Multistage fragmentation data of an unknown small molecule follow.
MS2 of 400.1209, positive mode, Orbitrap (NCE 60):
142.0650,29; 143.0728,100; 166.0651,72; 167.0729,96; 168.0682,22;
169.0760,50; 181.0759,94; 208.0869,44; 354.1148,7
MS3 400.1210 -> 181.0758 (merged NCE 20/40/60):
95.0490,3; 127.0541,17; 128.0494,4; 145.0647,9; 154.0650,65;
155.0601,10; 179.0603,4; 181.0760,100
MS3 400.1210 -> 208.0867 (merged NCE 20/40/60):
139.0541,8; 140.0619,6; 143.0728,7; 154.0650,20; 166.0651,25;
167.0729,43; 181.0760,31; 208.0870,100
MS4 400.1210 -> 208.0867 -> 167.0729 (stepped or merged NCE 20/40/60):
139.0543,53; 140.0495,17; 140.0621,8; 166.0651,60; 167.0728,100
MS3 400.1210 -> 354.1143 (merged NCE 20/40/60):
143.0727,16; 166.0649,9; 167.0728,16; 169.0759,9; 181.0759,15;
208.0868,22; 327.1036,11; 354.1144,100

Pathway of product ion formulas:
C22H15FN5O2+ -(CH2O2)-> C21H13FN5+
Adduct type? [M+H]+. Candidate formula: C22H14FN5O2. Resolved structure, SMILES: n1cccc2cc(Cc3cnc4ncc(-c5ccc(C(=O)O)c(F)c5)nn34)ccc12.
